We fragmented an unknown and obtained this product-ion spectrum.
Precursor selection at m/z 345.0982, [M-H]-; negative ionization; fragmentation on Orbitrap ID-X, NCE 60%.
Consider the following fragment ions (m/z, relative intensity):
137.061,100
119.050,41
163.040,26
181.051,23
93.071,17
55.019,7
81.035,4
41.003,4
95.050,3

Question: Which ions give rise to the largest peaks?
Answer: 163.040 C9H7O3-; 137.061 C8H9O2-; 119.050 C8H7O-
Question: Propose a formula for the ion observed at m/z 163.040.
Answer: C9H7O3-
Question: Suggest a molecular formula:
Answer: C18H18O7
Question: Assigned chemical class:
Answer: Phenylpropanoids and polyketides / Depsides and depsidones
Question: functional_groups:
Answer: carboxylic acid, ester, phenol, benzene ring
Question: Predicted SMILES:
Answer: Cc1cc(C(=O)Oc2c(C)cc(C(=O)O)c(O)c2C)c(O)c(C)c1O
Question: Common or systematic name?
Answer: 4-(2,4-dihydroxy-3,5-dimethylbenzoyl)oxy-2-hydroxy-3,5-dimethylbenzoic acid
